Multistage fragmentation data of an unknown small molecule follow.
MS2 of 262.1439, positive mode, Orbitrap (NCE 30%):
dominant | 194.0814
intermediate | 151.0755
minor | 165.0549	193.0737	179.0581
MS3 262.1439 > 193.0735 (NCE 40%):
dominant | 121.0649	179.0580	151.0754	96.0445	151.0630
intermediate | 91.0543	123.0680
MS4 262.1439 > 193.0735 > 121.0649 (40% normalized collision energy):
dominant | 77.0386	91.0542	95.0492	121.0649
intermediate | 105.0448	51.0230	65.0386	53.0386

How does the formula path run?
C15H20NO3+ -(C5H9)-> C10H11NO3+ -(C2H2NO2)-> C8H9O+
- Adduct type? [M+H]+
- Which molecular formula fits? C15H19NO3
- Molecule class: Isoindolines
- Report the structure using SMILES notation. COc1c(C)c(OCC=C(C)C)cc2c1CNC2=O
- Identify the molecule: Zinnimidine
